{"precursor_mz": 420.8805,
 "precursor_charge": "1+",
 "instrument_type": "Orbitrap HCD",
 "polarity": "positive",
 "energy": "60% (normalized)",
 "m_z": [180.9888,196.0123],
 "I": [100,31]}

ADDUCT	[M+H]+
FORMULA	C12H9BrN2O2S4
FRAGMENTS	196.0123 C8H8N2S2+, 180.9888 C7H5N2S2+
SMILES	CSc1nc2ccc(NS(=O)(=O)c3ccc(Br)s3)cc2s1
NAME	Cyto6H6
